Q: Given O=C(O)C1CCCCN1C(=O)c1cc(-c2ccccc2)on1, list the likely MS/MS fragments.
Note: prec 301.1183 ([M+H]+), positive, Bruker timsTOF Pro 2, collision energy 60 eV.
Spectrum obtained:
strong (>30%): 77.039 89.039 105.034 116.050 172.040
medium (5-30%): 114.047 127.042
weak (<5%): 84.081 90.034 110.060 128.049 144.046
Ion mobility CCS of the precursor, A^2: 170.7
